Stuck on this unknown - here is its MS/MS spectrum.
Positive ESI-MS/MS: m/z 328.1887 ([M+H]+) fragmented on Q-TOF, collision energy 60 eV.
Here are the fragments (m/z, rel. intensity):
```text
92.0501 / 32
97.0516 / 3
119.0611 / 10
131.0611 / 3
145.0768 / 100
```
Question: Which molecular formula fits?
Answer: C16H21N7O
Question: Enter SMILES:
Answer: CC(NC(=O)Cn1cnc(N)n1)c1nc2ccccc2n1C(C)C
